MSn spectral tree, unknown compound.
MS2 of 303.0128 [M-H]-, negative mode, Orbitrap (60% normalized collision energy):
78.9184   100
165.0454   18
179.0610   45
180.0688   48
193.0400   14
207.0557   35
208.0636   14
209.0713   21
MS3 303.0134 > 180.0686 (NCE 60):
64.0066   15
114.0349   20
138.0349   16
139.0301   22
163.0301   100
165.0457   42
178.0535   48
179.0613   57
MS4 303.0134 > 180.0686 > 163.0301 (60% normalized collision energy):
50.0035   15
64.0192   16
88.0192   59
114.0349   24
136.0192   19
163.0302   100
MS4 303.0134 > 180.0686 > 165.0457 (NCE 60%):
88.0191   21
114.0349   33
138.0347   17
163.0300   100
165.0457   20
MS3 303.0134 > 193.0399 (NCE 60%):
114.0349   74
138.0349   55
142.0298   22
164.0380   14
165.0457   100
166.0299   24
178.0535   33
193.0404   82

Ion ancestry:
C14H12BrN2O- -(C2H4BrO)-> C12H8N2- -(CH5)-> C11H3N2-
C14H12BrN2O- -(C2H4BrO)-> C12H8N2- -(CH3)-> C11H5N2-
1. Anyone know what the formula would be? C14H13BrN2O
2. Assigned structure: CC(C)(C)c1cc(C=C(C#N)C#N)cc(Br)c1O
